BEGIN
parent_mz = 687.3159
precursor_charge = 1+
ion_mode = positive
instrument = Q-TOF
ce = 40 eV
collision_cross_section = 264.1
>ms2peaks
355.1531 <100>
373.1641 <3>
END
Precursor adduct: [2M+Na]+
Deduce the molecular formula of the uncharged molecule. C20H20N4O
Which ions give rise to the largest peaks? 355.1531 C20H20N4NaO+
